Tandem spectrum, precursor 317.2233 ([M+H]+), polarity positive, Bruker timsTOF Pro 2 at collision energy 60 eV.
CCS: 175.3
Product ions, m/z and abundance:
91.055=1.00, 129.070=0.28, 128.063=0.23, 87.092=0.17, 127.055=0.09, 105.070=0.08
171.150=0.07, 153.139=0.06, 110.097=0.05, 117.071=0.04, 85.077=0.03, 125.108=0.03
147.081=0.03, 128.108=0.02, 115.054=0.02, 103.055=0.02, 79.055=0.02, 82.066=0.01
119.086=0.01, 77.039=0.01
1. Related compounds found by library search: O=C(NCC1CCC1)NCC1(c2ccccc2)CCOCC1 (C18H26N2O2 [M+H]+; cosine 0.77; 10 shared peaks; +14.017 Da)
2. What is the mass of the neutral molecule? 316.2151
3. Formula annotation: C19H28N2O2
4. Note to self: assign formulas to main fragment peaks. 171.150 C9H19N2O+, 153.139 C9H17N2+, 129.070 C10H9+, 128.063 C10H8+, 127.055 C10H7+, 105.070 C8H9+, 91.055 C7H7+, 87.092 C4H11N2+
5. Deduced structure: O=C(CCCc1ccccc1)N1CCN(C2CCCC2O)CC1
